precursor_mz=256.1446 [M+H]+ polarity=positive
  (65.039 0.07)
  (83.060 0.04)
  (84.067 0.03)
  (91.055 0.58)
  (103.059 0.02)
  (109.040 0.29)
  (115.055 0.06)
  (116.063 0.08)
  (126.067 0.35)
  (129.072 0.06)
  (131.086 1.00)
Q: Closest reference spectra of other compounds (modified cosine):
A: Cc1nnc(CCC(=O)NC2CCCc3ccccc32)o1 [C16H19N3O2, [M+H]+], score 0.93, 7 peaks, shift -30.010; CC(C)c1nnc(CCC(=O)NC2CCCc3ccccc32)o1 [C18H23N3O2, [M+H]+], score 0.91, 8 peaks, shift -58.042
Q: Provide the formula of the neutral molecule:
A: C15H17N3O
Q: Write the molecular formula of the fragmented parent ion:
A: C15H18N3O+
Q: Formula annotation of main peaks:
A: 131.086 C10H11+, 126.067 C5H8N3O+, 116.063 C9H8+, 109.040 C5H5N2O+, 91.055 C7H7+
Q: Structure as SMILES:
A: Cn1cc(C(=O)NC2CCCc3ccccc32)cn1
Q: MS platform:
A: Bruker timsTOF Pro 2
Q: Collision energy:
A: stepped 20/40/60 eV
Q: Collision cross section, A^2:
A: 158.7
